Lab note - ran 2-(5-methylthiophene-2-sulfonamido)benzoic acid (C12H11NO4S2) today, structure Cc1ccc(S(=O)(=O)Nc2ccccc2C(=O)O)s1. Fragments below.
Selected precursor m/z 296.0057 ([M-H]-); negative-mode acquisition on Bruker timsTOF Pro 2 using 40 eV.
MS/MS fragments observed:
strong (>30%): 91.0433 96.0043 97.0120 111.0150 252.0166
medium (5-30%): 113.0064 116.0499 154.0668 173.0317 188.0527
weak (<5%): 155.0014 155.0040
Ion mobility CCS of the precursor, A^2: 160.6
